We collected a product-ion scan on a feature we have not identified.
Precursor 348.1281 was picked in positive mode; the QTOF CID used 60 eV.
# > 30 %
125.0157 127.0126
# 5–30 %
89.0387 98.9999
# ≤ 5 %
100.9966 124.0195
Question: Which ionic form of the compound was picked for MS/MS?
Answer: [M+H]+
Question: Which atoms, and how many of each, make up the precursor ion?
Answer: C18H20ClFN3O+
Question: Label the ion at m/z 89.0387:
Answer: C7H5+
Question: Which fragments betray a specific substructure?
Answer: 125.0157 = chlorobenzyl
Question: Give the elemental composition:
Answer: C18H19ClFN3O
Question: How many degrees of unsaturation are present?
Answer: 10
Question: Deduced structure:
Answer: O=C(c1ccncc1F)N1CCCN(Cc2ccc(Cl)cc2)CC1
